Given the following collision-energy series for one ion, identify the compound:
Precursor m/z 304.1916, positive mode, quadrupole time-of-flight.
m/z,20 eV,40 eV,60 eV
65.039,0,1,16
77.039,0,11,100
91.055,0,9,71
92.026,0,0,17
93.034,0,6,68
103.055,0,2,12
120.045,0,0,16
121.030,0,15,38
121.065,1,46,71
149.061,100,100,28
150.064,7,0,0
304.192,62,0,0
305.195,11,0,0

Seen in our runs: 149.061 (C9H9O2+) tops the low-energy scan, 77.039 (C6H5+) tops the high-energy scan.
- Note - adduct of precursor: [M+H]+
- What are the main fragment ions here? 149.061 C9H9O2+; 121.065 C8H9O+; 121.030 C7H5O2+; 120.045 C7H6NO+; 103.055 C8H7+; 93.034 C6H5O+; 92.026 C6H4O+; 91.055 C7H7+
- Anyone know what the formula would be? C18H25NO3
- What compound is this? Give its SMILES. CCOc1cccc(C(=O)N2CCOCC2CC2CCC2)c1
